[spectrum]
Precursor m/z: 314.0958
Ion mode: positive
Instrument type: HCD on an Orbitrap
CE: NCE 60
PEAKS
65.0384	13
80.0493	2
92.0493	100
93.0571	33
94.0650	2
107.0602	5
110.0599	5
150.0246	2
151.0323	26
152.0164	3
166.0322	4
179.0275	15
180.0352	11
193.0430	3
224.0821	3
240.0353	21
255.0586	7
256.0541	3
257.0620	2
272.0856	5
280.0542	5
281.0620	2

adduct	[M+H]+
neutral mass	313.0885
precursor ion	C16H16N3O2S+
fragments	151.0323 C7H7N2S+; 93.0571 C6H7N+; 92.0493 C6H6N+
formula	C16H15N3O2S
rdbe	11
groups	amide, methoxy, benzene ring, pyridine, thiazole
smiles	COc1cccc2sc(N(Cc3cccnc3)C(C)=O)nc12
